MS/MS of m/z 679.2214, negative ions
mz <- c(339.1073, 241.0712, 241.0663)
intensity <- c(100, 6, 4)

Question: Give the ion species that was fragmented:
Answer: [2M-H]-
Question: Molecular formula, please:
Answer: C15H15F3N4O2
Question: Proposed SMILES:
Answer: Cc1nc(-c2cc(NC(=O)C3CCOC3)cc(C(F)(F)F)c2)n[nH]1
Question: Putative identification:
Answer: N-[3-(5-methyl-1H-1,2,4-triazol-3-yl)-5-(trifluoromethyl)phenyl]oxolane-3-carboxamide
Question: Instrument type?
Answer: Bruker timsTOF Pro 2
Question: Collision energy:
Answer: 60 eV
Question: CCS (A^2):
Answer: 261.6
